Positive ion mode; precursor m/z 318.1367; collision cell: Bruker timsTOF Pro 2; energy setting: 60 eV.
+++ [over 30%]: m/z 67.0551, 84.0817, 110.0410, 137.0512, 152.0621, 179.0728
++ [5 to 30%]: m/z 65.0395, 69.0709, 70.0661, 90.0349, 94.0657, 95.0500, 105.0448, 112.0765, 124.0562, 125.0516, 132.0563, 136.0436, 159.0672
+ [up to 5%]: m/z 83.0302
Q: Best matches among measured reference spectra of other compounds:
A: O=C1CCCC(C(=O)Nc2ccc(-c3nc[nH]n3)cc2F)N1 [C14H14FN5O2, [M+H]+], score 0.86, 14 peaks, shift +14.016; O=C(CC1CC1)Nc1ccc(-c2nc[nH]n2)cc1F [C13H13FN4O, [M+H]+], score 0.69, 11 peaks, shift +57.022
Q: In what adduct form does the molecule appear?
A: [M+H]+
Q: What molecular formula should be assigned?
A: C15H16FN5O2
Q: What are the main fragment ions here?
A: 179.0728 C8H8FN4+, 137.0512 C7H6FN2+, 136.0436 C7H5FN2+, 124.0562 C7H7FN+, 110.0410 C6H5FN+, 84.0817 C5H10N+, 69.0709 C5H9+, 67.0551 C5H7+
Q: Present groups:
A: amide; lactam; benzene ring; aryl fluoride
Q: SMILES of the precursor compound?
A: O=C1CCCCC(C(=O)Nc2ccc(-c3nc[nH]n3)cc2F)N1
